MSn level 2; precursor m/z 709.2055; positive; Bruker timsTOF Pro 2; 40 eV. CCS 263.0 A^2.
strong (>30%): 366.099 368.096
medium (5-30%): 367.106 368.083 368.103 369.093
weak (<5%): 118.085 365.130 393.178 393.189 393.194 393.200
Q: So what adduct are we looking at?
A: [2M+Na]+
Q: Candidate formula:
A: C18H18ClN3O2
Q: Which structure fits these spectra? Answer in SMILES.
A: O=C(CNC(=O)c1cncc(-c2ccc(Cl)cc2)c1)NCC1CC1
